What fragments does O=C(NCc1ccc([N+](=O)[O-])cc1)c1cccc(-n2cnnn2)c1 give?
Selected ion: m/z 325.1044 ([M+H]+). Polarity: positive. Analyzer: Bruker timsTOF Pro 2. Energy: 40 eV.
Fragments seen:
above 30% of base peak | 78.0462 [C6H6+]; 119.0602 [C7H7N2+]
5-30% | 90.0342 [C6H4N+]; 92.0497 [C6H6N+]; 106.0402; 117.0447; 145.0403
below 5% | 145.0360
